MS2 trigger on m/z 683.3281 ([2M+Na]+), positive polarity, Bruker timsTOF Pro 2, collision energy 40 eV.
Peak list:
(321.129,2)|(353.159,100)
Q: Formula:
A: C17H22N4O3
Q: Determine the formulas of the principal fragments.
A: 353.159 C17H22N4NaO3+
